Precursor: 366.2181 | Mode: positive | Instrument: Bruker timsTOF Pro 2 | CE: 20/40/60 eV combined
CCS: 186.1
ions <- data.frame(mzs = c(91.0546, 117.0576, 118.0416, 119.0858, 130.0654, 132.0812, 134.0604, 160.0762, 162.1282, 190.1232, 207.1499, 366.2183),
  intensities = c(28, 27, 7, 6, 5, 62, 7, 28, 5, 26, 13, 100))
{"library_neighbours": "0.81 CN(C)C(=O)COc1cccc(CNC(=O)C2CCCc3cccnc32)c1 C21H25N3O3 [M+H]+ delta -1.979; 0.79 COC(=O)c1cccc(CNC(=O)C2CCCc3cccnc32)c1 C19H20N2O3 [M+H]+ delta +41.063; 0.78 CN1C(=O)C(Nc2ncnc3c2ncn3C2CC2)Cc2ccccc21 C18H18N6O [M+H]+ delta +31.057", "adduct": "[M+H]+", "neutral_mass": "365.2103", "formula": "C22H27N3O2", "fragments": "207.1499 C12H19N2O+, 190.1232 C12H16NO+, 162.1282 C11H16N+, 160.0762 C10H10NO+, 134.0604 C8H8NO+, 132.0812 C9H10N+, 117.0576 C8H7N+, 91.0546 C7H7+", "smiles": "CCN(CC)C(=O)c1ccc(CNC(=O)C2CCCc3cccnc32)cc1", "name": "N-{[4-(diethylcarbamoyl)phenyl]methyl}-5,6,7,8-tetrahydroquinoline-8-carboxamide"}
